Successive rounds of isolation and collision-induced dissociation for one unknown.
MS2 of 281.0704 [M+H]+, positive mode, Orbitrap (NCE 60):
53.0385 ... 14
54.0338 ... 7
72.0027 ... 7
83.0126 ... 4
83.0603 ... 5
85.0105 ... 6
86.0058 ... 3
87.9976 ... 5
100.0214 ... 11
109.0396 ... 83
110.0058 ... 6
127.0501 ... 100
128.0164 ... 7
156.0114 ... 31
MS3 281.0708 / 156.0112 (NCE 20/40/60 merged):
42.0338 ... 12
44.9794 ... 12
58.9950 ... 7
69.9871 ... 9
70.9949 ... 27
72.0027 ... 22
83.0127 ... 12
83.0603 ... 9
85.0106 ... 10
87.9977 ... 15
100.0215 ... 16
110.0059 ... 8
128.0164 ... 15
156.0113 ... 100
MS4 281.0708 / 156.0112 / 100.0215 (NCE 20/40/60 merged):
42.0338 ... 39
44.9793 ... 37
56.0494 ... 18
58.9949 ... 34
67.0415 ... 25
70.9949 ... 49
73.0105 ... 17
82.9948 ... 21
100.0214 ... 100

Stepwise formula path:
C11H13N4O3S+, minus C5H7N3O gives C6H6NO2S+, minus C2O2 gives C4H6NS+
Formula	C11H12N4O3S
Smiles	c1(C)nc(CNC(=O)c2cc(C)[nH]n2)sc1C(=O)O
